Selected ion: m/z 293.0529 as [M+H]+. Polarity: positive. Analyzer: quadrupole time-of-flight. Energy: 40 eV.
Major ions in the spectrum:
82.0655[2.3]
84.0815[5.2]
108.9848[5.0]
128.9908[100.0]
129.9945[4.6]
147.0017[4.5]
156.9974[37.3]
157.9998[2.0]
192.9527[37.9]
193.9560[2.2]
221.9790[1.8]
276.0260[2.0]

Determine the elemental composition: C11H14ClFN2O2S. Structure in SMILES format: c1(F)ccc(S(=O)(=O)N2CCCC2CN)cc1Cl.
